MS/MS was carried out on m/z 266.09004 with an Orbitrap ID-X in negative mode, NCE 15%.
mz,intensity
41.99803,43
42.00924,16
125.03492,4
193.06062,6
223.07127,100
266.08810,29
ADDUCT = [M-H]-
FORMULA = C10H13N5O4
SMILES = Cc1cn(C2CC(N=[N+]=[N-])C(CO)O2)c(=O)[nH]c1=O
NAME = zidovudine [azt]
